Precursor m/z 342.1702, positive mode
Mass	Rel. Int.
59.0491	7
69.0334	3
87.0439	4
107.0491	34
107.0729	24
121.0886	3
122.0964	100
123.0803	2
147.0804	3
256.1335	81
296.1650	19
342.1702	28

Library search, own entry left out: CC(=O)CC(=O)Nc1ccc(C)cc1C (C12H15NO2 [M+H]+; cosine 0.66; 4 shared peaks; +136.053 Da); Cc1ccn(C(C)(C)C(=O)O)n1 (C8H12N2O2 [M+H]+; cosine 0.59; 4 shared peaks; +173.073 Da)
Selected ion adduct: [M+H]+
Candidate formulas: C20H23NO4 (+0.6 ppm), C21H19N5 (-3.3 ppm), C15H23F4NO3 (+4.4 ppm), C15H32ClNOS2 (+4.5 ppm); 19 CHNOPSFCl formulas within 5 ppm
What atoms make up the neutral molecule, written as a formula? C20H23NO4
Fragment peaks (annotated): 296.1650 C19H22NO2+, 256.1335 C16H18NO2+, 122.0964 C8H12N+, 121.0886 C8H11N+, 107.0729 C7H9N+, 107.0491 C7H7O+, 87.0439 C4H7O2+, 59.0491 C3H7O+
In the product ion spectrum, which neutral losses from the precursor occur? CH2O2 (formic acid (or H2O + CO)) to 296.1650
Class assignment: Benzenoids > Benzene and substituted derivatives > Phenoxyacetic acid derivatives
Report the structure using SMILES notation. Cc1cc(C)cc(NC(=O)Cc2ccc(OC(C)(C)C(=O)O)cc2)c1
Which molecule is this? Efaproxiral
Which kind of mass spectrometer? Orbitrap ID-X
Energy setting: NCE 20/30/60 merged
